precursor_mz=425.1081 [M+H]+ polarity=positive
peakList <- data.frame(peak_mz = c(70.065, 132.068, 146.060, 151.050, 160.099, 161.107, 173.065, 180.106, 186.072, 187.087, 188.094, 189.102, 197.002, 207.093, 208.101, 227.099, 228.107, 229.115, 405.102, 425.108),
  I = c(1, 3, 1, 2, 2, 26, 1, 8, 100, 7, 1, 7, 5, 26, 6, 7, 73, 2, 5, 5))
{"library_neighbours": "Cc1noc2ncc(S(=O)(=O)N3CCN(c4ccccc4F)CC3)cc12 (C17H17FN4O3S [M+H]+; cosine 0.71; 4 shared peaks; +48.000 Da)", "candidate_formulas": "C15H31Cl2O5PS (+0.3 ppm), C17H20ClF3N2O5 (-1.1 ppm), C18H18F2N4O4S (-2.0 ppm), C16H21ClN8S2 (-2.6 ppm); 136 CHNOPSFCl formulas within 5 ppm", "formula": "C18H18F2N4O4S", "fragments": "227.099 C11H13F2N2O+, 207.093 C11H12FN2O+, 187.087 C11H11N2O+, 186.072 C9H10F2NO+, 161.107 C10H13N2+", "rdbe": "11", "smiles": "O=c1[nH]c2ccc(S(=O)(=O)N3CCN(c4ccccc4OC(F)F)CC3)cc2[nH]1", "instrument": "Orbitrap ID-X", "collision_energy": "30% (normalized)"}
